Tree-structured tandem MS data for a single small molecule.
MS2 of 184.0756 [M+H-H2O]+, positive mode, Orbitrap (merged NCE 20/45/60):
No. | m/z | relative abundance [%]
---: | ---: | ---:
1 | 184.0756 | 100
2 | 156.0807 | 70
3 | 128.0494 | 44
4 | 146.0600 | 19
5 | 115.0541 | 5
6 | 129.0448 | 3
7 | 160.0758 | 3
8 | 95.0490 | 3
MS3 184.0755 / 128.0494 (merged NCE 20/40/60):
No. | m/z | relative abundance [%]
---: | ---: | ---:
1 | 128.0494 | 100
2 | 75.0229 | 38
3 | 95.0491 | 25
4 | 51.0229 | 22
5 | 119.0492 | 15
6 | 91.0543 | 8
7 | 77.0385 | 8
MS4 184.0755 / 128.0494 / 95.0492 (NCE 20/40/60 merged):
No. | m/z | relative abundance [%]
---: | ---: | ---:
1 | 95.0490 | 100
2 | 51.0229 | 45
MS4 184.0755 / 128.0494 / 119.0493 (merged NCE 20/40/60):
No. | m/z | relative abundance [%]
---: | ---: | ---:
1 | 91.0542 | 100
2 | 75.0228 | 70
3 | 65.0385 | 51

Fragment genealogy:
C12H10NO+, minus C3H4O gives C9H6N+
Composition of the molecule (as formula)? C12H11NO2
Structure, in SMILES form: O=C(O)CCc1ccc2ccccc2n1
Compound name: 2-quinolinepropanoic acid
